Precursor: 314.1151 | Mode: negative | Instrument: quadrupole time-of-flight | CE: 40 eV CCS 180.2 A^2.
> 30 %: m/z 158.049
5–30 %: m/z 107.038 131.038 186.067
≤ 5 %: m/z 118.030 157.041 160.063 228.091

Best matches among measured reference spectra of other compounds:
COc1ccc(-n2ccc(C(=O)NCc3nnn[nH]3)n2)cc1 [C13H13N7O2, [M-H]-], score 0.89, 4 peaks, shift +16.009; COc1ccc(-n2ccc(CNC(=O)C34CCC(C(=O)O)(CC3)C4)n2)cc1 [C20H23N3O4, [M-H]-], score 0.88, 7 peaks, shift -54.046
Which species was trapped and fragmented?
[M-H]-
Elemental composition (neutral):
C16H17N3O4
Calculated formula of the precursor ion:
C16H16N3O4-
MS2 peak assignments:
228.091 C13H12N2O2-; 186.067 C10H8N3O-; 158.049 C9H6N2O-; 107.038 C6H5NO-
Canonical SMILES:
COc1ccc(-n2ccc(CNC(=O)C3CC3C(=O)O)n2)cc1
